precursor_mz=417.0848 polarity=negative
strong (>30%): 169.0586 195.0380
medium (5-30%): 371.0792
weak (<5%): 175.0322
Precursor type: [M+HCOO]-. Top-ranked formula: C15H15F3N4O2S. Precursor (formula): C16H16F3N4O4S-. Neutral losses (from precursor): CH2O2 (formic acid from the adduct) to 371.0792. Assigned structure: CC(NC(=O)Nc1csnc1-c1ccccc1)C(=O)NCC(F)(F)F. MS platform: Orbitrap ID-X. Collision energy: NCE 20.
